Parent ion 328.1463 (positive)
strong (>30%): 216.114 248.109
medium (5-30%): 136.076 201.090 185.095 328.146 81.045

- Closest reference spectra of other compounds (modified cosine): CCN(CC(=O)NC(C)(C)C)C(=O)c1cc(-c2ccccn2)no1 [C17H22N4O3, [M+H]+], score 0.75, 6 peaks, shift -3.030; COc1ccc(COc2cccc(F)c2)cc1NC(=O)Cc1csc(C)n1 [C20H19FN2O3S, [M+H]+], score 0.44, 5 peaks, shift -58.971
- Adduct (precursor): [M+H]+
- what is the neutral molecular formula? C18H18FN3O2
- how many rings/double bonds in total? 11
- Assigned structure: COc1ccc(COc2cccc(F)c2)cc1NCc1ncc[nH]1
- Exam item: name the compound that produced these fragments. 5-[(3-fluorophenoxy)methyl]-N-[(1H-imidazol-2-yl)methyl]-2-methoxyaniline
- MS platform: Bruker timsTOF Pro 2
- CE: 20 eV
- Collision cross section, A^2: 171.7
